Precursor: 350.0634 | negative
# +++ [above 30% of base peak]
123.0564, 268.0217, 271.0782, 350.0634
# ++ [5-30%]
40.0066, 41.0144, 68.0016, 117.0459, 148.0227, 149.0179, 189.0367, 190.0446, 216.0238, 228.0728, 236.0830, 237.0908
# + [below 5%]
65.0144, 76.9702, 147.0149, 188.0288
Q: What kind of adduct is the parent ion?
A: [M-H]-
Q: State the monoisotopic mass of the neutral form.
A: 351.0711
Q: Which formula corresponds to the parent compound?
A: C15H17N3O3S2
Q: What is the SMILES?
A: C=CCCC(=O)Nc1nc(-c2ccc(NS(C)(=O)=O)cc2)cs1
Q: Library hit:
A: N-[4-(4-methanesulfonamidophenyl)-1,3-thiazol-2-yl]pent-4-enamide
Q: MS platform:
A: Orbitrap ID-X, MSn scans merged into one pseudo-MS2
Q: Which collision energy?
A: merged NCE 20/30/40/60
